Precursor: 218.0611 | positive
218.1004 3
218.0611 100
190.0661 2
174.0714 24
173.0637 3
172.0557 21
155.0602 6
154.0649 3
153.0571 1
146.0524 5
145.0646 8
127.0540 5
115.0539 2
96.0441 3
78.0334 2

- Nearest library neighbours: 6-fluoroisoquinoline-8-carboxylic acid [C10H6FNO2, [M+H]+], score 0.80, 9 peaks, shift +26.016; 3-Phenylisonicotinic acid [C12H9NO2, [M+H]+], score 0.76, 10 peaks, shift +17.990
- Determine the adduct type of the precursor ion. [M+H]+
- Formulas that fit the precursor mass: C12H8FNO2 (-0.4 ppm), C5H8FN7S (-3.5 ppm), C6H14Cl2FN3 (-4.9 ppm); 7 CHNOPSFCl formulas within 5 ppm
- What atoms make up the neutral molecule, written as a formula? C12H8FNO2
- What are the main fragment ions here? 174.0714 C11H9FN+; 172.0557 C11H7FN+; 154.0649 C11H8N+
- Write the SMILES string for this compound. Fc1cc(C(=O)O)ccc1-c1ccncc1
- Instrument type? Orbitrap ID-X
- Which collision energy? stepped or merged NCE 20/60
